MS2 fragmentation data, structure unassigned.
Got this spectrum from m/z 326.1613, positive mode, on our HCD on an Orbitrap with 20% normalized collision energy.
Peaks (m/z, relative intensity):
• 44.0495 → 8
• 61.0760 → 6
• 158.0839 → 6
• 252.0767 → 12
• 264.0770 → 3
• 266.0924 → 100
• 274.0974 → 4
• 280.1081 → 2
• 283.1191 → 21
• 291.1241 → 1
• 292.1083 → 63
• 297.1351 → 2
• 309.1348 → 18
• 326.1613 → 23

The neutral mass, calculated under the [M+H]+ assumption, is 326.1613 - 1.0073 = 325.1540 Da.
With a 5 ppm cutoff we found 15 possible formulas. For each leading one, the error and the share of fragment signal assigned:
C9H21ClFN9O -0.4 ppm, 71%
C17H19N5O2 +0.5 ppm, 71%
C9H20F5N5O2 +0.9 ppm, 69%
Tied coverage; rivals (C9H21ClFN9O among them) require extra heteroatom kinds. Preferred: C17H19N5O2, +0.5 ppm, RDBE 11.
My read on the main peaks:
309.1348 C17H17N4O2+, loss of ammonia (H3N)
292.1083 C17H14N3O2+, loss of H6N2
283.1191 C15H15N4O2+, loss of C2H5N
266.0924 C15H12N3O2+, loss of C2H8N2
252.0767 C14H10N3O2+, loss of C3H10N2
61.0760 C2H9N2+, loss of C15H11N3O2
44.0495 C2H6N+, loss of C15H14N4O2
So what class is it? Isoquinoline quinones
Our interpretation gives Pixantrone (C17H19N5O2): NCCNc1ccc(NCCN)c2c1C(=O)c1ccncc1C2=O
